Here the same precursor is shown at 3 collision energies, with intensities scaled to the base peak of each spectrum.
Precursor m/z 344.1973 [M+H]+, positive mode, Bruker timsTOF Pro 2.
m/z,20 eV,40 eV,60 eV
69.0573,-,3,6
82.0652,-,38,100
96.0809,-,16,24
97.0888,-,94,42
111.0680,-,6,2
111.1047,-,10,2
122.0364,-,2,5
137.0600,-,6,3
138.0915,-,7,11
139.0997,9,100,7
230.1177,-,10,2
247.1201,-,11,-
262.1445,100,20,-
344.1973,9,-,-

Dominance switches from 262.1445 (C15H20NO3+) to 82.0652 (C5H8N+) across the collision energy range.
1. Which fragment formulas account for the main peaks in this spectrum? 262.1445 C15H20NO3+, 139.0997 C8H13NO+, 138.0915 C8H12NO+, 111.1047 C7H13N+, 97.0888 C6H11N+, 96.0809 C6H10N+, 82.0652 C5H8N+
2. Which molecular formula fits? C19H25N3O3
3. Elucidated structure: COc1ccccc1OCC(=O)N1CCCCC1Cn1cc(C)cn1
